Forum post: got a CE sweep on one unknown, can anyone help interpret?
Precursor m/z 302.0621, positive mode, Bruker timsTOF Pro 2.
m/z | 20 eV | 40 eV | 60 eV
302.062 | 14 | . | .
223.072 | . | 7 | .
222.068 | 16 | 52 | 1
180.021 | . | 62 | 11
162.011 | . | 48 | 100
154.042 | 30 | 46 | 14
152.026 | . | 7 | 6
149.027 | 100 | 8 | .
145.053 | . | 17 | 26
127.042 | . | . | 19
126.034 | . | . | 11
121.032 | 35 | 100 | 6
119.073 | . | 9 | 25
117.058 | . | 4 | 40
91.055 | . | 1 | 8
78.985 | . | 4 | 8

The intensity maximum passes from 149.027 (C5H9O3S+) at low energy to 162.011 (C9H5ClN+) at high energy.
Ionization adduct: [M+H]+. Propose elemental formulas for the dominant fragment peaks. 222.068 C12H13ClNO+, 180.021 C9H7ClNO+, 162.011 C9H5ClN+, 154.042 C8H9ClN+, 149.027 C5H9O3S+, 145.053 C9H7NO+, 126.034 C9H4N+, 121.032 C4H9O2S+. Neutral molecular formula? C13H16ClNO3S. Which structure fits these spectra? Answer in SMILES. CS(=O)(=O)CCCC(=O)N1CCc2c(Cl)cccc21.
